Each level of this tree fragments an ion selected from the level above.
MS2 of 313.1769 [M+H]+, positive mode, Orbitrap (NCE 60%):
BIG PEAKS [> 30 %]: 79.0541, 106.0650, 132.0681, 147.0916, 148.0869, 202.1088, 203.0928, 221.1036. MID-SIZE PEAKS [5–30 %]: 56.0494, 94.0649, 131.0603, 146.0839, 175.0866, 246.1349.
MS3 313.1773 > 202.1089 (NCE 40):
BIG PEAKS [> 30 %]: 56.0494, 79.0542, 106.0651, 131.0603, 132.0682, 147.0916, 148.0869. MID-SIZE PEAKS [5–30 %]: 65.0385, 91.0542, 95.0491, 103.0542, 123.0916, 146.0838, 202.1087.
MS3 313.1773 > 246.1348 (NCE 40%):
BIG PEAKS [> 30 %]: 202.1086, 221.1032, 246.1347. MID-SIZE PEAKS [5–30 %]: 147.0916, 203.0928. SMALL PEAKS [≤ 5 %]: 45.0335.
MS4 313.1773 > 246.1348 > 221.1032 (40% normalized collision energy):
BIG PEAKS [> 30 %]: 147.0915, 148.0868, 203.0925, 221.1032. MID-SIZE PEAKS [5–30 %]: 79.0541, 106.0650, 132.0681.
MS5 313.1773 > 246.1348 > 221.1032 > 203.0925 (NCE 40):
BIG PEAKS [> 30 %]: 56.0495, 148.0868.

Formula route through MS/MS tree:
C16H21N6O+ -(C6H9NO)-> C10H12N5+
C16H21N6O+ -(C4H5N)-> C12H16N5O+
FORMULA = C16H20N6O
SMILES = Cc1nn(C)c(C)c1-c1cc(C(=O)NCCn2cccc2)[nH]n1
